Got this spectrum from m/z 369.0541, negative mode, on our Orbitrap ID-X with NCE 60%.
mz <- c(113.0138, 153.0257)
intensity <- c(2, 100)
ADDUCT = [M+Cl]-
CANDIDATE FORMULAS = C16H10F4N4 (+1.6 ppm), C17H15FO6 (-1.7 ppm), C8H17F2N4O6P (-2.0 ppm), C18H16F2O2S (+2.4 ppm); 47 CHNOPSFCl formulas within 5 ppm
FORMULA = C16H10F4N4
GROUPS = aniline nitrogen, benzene ring, pyrimidine, aryl fluoride
SMILES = c1c(F)cc(F)cc1Nc1ccnc(Nc2cc(F)cc(F)c2)n1
